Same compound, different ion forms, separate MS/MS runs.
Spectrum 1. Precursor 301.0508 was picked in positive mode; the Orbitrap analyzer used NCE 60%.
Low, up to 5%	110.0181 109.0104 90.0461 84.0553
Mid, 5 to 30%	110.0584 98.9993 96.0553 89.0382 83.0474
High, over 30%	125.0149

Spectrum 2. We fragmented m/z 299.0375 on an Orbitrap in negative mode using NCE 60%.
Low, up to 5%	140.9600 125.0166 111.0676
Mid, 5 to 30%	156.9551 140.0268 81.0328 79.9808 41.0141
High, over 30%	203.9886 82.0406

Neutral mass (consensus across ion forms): 300.0435 from 301.0508 as [M+H]+, 300.0448 from 299.0375 as [M-H]-
1. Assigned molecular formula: C11H13ClN4O2S
2. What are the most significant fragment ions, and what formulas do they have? from the [M+H]+ precursor, 125.0149 C7H6Cl+, 110.0584 C4H6N4+, 96.0553 C4H6N3+, 89.0382 C7H5+, 83.0474 C3H5N3+
3. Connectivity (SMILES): Cc1ccc(Cl)cc1S(=O)(=O)NCCc1ncn[nH]1
